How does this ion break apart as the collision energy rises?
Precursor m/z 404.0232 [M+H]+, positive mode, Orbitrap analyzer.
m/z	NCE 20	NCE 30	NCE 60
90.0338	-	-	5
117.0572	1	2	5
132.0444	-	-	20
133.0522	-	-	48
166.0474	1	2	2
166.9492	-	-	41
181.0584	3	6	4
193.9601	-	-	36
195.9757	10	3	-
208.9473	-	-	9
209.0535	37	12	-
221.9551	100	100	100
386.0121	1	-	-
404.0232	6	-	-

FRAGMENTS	221.9551 C9H5BrNO+, 209.0535 C7H8F3N2O2+, 195.9757 C8H7BrN+, 193.9601 C8H5BrN+
FORMULA	C15H13BrF3N3O2
SMILES	O=C(NC1CCN(CC(F)(F)F)C1=O)c1[nH]c2ccccc2c1Br
NAME	3-bromo-N-[2-oxo-1-(2,2,2-trifluoroethyl)pyrrolidin-3-yl]-1H-indole-2-carboxamide
